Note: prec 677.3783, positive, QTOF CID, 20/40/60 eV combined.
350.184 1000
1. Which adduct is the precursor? [2M+Na]+
2. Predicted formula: C19H25N3O2
3. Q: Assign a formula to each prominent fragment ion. 350.184 C19H25N3NaO2+
4. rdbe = 9
